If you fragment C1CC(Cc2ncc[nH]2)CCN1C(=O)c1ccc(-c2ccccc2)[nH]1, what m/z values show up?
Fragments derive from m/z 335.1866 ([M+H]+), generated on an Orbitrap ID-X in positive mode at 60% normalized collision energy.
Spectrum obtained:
149.107 999 C9H13N2+
170.060 579 C11H8NO+
115.054 424
166.134 357 C9H16N3+
81.044 162 C4H5N2+
82.052 138 C4H6N2+
192.113 103 C10H14N3O+
142.065 54 C10H8N+
